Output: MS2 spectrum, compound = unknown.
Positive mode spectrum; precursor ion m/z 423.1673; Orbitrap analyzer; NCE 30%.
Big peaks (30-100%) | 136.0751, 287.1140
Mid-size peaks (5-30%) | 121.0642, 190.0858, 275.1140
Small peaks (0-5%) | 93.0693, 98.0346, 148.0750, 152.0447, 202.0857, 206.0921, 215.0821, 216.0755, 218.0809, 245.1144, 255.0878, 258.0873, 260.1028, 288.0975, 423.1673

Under [M+H]+, neutral M equals 423.1673 - 1.0073 = 422.1600 Da.
Even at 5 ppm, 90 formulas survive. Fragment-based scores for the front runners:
C19H23FN4O6 -0.3 ppm, 100%
C15H22N10O3S +0.8 ppm, 100%
C22H22N4O5 +2.4 ppm, 99%
Tie-break: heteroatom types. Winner C22H22N4O5 (+2.4 ppm, RDBE 14); runner-up C19H23FN4O6 needs more element kinds.
Candidate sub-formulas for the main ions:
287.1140 C14H15N4O3+, loss of C8H8O2
275.1140 C13H15N4O3+, loss of C9H8O2
190.0858 C11H12NO2+, loss of C11H11N3O3
136.0751 C8H10NO+, loss of C14H13N3O4
121.0642 C8H9O+, loss of C14H14N4O4
Cleavage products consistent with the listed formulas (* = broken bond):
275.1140 *Nc1nnc(C2CC(=O)N(c3ccc(OC)cc3)C2)o1
190.0858 *C1CC(=O)N(c2ccc(OC)cc2)C1
136.0751 *CN(*)c1ccc(OC)cc1
121.0642 *COc1ccc(C)cc1
Annotated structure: N-{5-[1-(4-methoxyphenyl)-5-oxopyrrolidin-3-yl]-1,3,4-oxadiazol-2-yl}-2-(4-methylphenoxy)acetamide (C22H22N4O5), COc1ccc(N2CC(c3nnc(NC(=O)COc4ccc(C)cc4)o3)CC2=O)cc1
